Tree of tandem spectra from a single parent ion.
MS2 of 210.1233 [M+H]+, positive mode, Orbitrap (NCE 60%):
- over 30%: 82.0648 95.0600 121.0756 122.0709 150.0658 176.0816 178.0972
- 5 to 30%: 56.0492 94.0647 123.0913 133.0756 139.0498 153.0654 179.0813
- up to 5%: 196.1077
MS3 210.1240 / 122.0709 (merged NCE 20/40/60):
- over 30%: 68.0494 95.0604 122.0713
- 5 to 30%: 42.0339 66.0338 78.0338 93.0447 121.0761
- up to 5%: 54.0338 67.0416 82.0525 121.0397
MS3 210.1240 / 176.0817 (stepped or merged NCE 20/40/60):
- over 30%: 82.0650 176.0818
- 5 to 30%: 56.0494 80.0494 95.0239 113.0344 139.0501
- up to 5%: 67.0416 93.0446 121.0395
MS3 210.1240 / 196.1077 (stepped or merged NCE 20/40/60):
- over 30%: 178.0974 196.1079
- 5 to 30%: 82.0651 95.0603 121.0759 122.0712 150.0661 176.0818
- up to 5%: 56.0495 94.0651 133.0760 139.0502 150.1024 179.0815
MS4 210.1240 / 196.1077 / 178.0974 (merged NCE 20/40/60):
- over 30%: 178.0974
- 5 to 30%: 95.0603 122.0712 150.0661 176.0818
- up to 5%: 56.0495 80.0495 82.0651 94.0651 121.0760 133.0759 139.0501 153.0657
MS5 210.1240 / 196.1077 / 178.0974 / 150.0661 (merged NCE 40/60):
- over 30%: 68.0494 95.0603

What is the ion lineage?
C10H16N3O2+, minus C4H8O2 gives C6H8N3+
C10H16N3O2+, minus CH6O gives C9H10N3O+
C10H16N3O2+, minus CH2 gives C9H14N3O2+, minus H2O gives C9H12N3O+, minus C2H4 gives C7H8N3O+
1. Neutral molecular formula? C10H15N3O2
2. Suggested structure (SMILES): O(C)C(=O)c1cnc(C2CCNCC2)[nH]1
